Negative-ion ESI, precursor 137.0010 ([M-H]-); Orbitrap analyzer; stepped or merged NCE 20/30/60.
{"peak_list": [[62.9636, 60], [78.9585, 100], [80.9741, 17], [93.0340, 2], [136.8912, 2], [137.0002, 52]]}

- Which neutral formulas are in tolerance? C3H7O4P (+0.6 ppm), C4H7ClO3 (-0.7 ppm)
- Molecular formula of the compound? C3H7O4P
- Label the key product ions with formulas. 80.9741 H2O3P-, 78.9585 O3P-, 62.9636 O2P-
- Any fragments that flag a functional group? 78.9585 = metaphosphate
- Into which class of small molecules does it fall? Organic phosphonic acids
- Predicted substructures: epoxide
- Assigned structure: CC1OC1P(=O)(O)O
- Proposed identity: Fosfomycin
- Biological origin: Streptomyces wedmorensis, Streptomyces fradiae and others
